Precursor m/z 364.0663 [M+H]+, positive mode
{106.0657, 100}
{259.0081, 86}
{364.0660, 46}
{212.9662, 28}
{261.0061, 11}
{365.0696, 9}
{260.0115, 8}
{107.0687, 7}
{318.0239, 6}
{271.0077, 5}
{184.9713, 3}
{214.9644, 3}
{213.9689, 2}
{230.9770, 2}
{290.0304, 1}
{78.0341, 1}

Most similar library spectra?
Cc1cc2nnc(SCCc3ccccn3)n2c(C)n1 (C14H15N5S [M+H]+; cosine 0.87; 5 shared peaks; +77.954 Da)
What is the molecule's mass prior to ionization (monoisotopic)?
363.0582
Formula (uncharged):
C16H18BrN3O2
Which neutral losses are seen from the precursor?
C2H6O (ethanol) to 318.0239
Functional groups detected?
ester, pyridine, aryl bromide
Exam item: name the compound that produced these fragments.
ethyl 3-bromo-6-{methyl[2-(pyridin-2-yl)ethyl]amino}pyridine-2-carboxylate
Elucidated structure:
CCOC(=O)c1nc(N(C)CCc2ccccn2)ccc1Br
Which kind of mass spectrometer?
Bruker timsTOF Pro 2
Collision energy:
20 eV
CCS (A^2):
172.3
